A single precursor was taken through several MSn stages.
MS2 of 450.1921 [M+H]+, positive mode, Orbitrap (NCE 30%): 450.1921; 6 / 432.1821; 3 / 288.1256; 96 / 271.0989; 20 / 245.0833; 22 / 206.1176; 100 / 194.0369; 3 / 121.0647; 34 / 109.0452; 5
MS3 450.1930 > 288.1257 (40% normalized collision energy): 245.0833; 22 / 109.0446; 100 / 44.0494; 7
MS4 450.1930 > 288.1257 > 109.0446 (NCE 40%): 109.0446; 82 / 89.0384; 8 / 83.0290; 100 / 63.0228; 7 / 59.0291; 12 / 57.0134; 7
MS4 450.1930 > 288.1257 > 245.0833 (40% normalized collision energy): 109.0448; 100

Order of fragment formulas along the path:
C24H25FN5O3+ -(C10H10O2)-> C14H15FN5O+ -(C7H9N5O)-> C7H6F+
C24H25FN5O3+ -(C10H10O2)-> C14H15FN5O+ -(C2H5N)-> C12H10FN4O+
1. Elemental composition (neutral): C24H24FN5O3
2. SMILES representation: COc1ccc(CCC(=O)NCCn2ncc3c(=O)n(Cc4ccccc4F)cnc32)cc1
